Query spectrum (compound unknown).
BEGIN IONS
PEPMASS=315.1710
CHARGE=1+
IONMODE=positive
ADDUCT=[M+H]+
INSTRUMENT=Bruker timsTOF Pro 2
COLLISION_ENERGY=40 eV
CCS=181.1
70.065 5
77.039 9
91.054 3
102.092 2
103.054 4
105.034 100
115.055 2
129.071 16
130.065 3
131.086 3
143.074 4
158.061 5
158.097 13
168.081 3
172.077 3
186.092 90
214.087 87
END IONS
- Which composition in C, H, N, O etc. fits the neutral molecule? C18H22N2O3
- Translate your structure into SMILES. c1ccc(-c2cnc(CCCC(=O)N3CC(C)(OC)C3)o2)cc1
- State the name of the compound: 1-(3-methoxy-3-methylazetidin-1-yl)-4-(5-phenyl-1,3-oxazol-2-yl)butan-1-one
